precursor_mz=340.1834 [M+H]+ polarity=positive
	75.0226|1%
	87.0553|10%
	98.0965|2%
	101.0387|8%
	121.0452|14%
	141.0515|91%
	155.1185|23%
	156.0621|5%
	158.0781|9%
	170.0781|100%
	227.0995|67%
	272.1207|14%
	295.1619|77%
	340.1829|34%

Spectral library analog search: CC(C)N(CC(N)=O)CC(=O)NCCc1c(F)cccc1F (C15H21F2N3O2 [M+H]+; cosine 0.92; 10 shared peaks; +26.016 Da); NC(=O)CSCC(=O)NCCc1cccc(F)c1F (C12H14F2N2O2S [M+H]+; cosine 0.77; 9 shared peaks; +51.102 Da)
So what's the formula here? C17H23F2N3O2
Top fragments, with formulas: 295.1619 C16H21F2N2O+; 170.0781 C9H10F2N+; 141.0515 C8H7F2+
Losses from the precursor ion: CH3NO (formamide (or NH3 + CO)) to 295.1619
Output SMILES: C1CCCC1N(CC(N)=O)CC(=O)NCCc1c(F)cccc1F
Instrument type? Bruker timsTOF Pro 2
Which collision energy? 20/40/60 eV combined
CCS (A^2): 178.6
